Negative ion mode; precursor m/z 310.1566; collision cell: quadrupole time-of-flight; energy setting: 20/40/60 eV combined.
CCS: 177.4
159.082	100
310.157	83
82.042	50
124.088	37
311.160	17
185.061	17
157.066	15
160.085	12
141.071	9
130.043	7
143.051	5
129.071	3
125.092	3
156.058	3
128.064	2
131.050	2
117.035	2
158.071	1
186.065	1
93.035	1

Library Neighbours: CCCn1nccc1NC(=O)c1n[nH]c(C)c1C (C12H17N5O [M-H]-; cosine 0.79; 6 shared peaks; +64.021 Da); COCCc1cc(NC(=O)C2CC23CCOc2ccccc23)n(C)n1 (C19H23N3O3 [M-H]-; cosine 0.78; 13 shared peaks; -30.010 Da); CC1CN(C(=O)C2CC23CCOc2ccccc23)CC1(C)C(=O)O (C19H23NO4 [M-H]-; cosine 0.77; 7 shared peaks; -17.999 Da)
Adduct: [M-H]-
Formula: C18H21N3O2
Precursor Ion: C18H20N3O2-
Fragments: 185.061 C12H9O2-, 159.082 C11H11O-, 157.066 C11H9O-, 143.051 C10H7O-, 141.071 C11H9-, 130.043 C7H4N3-, 124.088 C6H10N3-, 82.042 C3H4N3-
Rdbe: 10
Smiles: CCCn1nccc1NC(=O)C1CC12CCOc1ccccc12
Name: N-(1-propyl-1H-pyrazol-5-yl)-2,3-dihydrospiro[1-benzopyran-4,1'-cyclopropane]-3'-carboxamide
